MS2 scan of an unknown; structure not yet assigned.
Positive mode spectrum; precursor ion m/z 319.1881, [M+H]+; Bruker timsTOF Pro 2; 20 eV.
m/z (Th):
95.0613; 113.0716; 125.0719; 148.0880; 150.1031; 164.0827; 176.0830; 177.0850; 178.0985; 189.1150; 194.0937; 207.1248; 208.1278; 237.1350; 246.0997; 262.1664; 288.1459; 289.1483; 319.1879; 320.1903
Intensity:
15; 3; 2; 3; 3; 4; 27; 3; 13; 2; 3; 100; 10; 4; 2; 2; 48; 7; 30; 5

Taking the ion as [M+H]+, the neutral mass is 319.1881 - 1.0073 = 318.1808 Da.
With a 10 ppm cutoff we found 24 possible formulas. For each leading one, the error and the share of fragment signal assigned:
C15H22N6O2 +1.3 ppm, 84%
C15H30N2OS2 +2.7 ppm, 66%
C10H23ClN10 +3.9 ppm, 79%
C15H27FN2O2S +9.7 ppm, 59%
Given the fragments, C15H22N6O2 is the most plausible formula (+1.3 ppm; RDBE 8).
Going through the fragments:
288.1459 C14H18N5O2+, loss of methylamine (CH5N)
207.1248 C10H15N4O+, loss of C5H8N2O
178.0985 C9H12N3O+, loss of C6H11N3O
176.0830 C9H10N3O+, loss of C6H13N3O
95.0613 C5H7N2+, loss of C10H16N4O2
Structural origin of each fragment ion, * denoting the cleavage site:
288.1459 *C(=O)CC(NCc1nc(CCC)no1)C(*)c1ccnn1C
207.1248 *CNC1CC(=O)N(C)C1c1ccnn1C
178.0985 *C1CC(=O)N(C)C1c1ccnn1C
176.0830 *C1CC(=O)N(C)C1c1ccnn1C
The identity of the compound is CCCc1noc(CNC2CC(=O)N(C)C2c2ccnn2C)n1, formula C15H22N6O2.
